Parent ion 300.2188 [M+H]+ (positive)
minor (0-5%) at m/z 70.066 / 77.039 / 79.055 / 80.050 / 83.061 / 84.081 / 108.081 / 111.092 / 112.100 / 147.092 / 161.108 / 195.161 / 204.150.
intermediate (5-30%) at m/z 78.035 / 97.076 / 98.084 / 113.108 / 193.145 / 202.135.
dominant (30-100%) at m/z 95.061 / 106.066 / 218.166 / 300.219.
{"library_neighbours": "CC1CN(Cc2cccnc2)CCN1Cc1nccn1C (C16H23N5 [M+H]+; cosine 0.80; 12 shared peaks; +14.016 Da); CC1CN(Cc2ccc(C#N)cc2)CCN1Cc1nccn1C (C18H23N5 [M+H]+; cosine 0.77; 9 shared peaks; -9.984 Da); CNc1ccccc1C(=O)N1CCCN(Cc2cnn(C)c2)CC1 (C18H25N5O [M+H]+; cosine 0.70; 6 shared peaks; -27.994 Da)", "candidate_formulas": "C17H25N5 (+1.8 ppm), C11H27F2N5O2 (-5.9 ppm), C16H29NO4 (+6.2 ppm); 6 CHNOPSFCl formulas within 10 ppm", "formula": "C17H25N5", "groups": "tertiary amine, pyridine, piperazine, imidazole", "smiles": "CC1CN(C(C)c2cccnc2)CCN1Cc1nccn1C", "instrument": "Bruker timsTOF Pro 2", "collision_energy": "20/40/60 eV combined", "ccs": "169.6"}
